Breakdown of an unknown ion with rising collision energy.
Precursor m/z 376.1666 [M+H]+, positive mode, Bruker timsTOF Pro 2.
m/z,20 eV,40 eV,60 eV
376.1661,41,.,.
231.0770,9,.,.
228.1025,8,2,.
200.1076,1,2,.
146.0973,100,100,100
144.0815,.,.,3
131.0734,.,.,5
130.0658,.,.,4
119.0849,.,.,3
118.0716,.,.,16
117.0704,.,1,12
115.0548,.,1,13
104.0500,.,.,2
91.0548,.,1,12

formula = C22H21N3O3
name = 4-[1-(2,3-dihydro-1H-inden-5-yl)-5-oxopyrrolidine-3-carbonyl]-1,2,3,4-tetrahydroquinoxalin-2-one
smiles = O=C1CN(C(=O)C2CC(=O)N(c3ccc4c(c3)CCC4)C2)c2ccccc2N1
